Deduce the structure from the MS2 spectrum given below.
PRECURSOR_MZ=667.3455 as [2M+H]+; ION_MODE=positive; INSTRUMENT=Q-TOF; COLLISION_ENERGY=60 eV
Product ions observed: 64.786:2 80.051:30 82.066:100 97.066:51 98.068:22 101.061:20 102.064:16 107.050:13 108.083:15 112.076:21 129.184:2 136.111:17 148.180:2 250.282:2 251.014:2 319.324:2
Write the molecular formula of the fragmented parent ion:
C34H47N6O8+
Identify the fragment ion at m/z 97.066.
C6H9O+
Key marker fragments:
107.050 = hydroxybenzyl
Determine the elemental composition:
C17H23N3O4
Hydrogen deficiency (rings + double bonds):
8
Which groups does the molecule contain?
alcohol; benzene ring
Write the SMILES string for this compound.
CC(Oc1ccc(CO)cc1)c1cn(CC2(O)CCCOC2)nn1
Q: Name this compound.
3-[(4-{1-[4-(hydroxymethyl)phenoxy]ethyl}-1H-1,2,3-triazol-1-yl)methyl]oxan-3-ol
